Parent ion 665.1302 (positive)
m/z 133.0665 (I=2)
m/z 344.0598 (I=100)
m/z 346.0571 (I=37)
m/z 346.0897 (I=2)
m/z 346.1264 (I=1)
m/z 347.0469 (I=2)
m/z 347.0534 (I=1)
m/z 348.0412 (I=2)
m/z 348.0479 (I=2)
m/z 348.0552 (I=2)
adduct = [2M+Na]+
formula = C15H16ClN3OS
fragments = 344.0598 C15H16ClN3NaOS+
smiles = CC(C)n1ccc(C(=O)N2CCSc3ccc(Cl)cc32)n1
instrument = Bruker timsTOF Pro 2
collision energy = 60 eV
ccs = 254.6
